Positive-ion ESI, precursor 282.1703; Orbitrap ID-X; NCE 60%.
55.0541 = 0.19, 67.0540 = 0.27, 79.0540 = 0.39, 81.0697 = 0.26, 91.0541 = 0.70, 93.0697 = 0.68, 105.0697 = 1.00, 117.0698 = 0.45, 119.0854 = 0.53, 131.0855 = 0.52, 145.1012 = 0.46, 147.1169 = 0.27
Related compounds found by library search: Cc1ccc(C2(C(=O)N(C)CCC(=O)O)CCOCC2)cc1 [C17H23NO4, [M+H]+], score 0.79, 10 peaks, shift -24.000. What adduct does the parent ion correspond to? [M+NH4]+. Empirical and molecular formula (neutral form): C15H20O4. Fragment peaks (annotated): 105.0697 C8H9+; 93.0697 C7H9+; 91.0541 C7H7+. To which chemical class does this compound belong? Lipids and lipid-like molecules > Prenol lipids > Terpene lactones. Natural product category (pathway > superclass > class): Terpenoids; Sesquiterpenoids. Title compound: (4R)-3-methylidene-4-[(E)-3-methyl-4-(4-methyl-5-oxooxolan-2-yl)but-2-enyl]oxolan-2-one. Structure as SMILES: C=C1C(=O)OCC1CC=C(C)CC1CC(C)C(=O)O1.
